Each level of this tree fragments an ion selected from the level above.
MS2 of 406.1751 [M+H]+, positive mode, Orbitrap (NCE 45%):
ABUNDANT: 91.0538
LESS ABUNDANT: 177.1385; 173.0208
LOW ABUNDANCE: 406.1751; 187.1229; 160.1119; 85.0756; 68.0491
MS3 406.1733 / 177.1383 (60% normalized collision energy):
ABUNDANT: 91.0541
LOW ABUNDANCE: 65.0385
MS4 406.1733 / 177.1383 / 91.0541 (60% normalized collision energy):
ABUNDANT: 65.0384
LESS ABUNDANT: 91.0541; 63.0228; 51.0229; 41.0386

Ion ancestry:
C21H23F3N3O2+, minus C10H6F3NO2 gives C11H17N2+, minus C4H10N2 gives C7H7+
{"formula": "C21H22F3N3O2", "smiles": "O=C(CNC(=O)c1cccc(C(F)(F)F)c1)NC1CCN(Cc2ccccc2)C1"}
